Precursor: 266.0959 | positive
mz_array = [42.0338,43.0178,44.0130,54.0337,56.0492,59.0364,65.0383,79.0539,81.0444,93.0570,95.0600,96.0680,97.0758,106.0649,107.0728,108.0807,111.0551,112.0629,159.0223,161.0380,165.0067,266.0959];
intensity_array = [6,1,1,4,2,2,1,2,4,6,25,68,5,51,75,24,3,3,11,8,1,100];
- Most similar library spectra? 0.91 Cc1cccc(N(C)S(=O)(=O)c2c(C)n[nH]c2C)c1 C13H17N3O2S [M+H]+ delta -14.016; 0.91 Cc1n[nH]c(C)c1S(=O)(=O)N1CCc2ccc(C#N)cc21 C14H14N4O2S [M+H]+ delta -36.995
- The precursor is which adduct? [M+H]+
- Candidate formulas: C12H15N3O2S (+0.5 ppm), C12H12F5N (-1.4 ppm), C9H13F2N3O4 (+4.6 ppm); 11 CHNOPSFCl formulas within 5 ppm
- Which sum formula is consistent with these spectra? C12H15N3O2S
- Groups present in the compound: aniline nitrogen, sulfonamide, benzene ring, pyrazole
- Any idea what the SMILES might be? Cc1n[nH]c(C)c1S(=O)(=O)N(C)c1ccccc1
- Instrument: Orbitrap ID-X
- Which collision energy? NCE 20/30/60 merged
